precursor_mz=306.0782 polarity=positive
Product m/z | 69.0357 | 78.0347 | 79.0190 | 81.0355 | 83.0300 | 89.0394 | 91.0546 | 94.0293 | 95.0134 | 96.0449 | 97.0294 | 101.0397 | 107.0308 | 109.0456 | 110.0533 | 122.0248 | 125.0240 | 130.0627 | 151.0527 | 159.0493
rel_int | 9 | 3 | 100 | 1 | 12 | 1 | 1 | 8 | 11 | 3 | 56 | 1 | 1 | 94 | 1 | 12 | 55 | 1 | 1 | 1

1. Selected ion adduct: [M+H]+
2. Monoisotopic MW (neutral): 305.0700
3. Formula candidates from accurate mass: C15H12FNO5 (+3.2 ppm), C14H13FN3O2P (-6.6 ppm), C8H21ClN3O3PS (-6.7 ppm), C9H21FNO3PS2 (+8.1 ppm), C10H10F3N5O3 (-8.7 ppm); 54 CHNOPSFCl formulas within 10 ppm
4. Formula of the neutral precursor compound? C15H12FNO5
5. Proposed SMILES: O=C(O)c1ccc(CNC(=O)C2Cc3cccc(F)c3O2)o1
6. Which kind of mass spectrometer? Bruker timsTOF Pro 2
7. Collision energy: 60 eV
8. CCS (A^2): 171.4
